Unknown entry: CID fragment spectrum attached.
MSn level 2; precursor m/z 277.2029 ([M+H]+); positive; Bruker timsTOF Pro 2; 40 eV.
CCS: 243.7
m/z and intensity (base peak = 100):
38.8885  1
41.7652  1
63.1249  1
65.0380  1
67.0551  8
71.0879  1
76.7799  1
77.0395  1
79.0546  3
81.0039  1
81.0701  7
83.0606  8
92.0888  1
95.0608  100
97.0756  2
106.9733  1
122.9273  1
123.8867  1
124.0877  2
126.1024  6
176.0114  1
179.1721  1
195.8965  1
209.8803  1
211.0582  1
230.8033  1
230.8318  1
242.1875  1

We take [M+H]+, so the intact neutral weighs 277.2029 - 1.0073 = 276.1956 Da.
Formula: C15H24N4O, +2.2 ppm, RDBE 6 (one of 8 candidates at 10 ppm).
Fragment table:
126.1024 C6H12N3+, loss of C9H13NO
95.0608 C5H7N2+, loss of C10H18N2O
83.0606 C4H7N2+, loss of C11H18N2O
81.0701 C6H9+, loss of C9H16N4O
67.0551 C5H7+, loss of C10H18N4O
Answer: 3-[cyclobutyl(cyclopropyl)methyl]-1-methyl-1-[(1-methyl-1H-pyrazol-3-yl)methyl]urea; C15H24N4O; CN(Cc1ccn(C)n1)C(=O)NC(C1CCC1)C1CC1
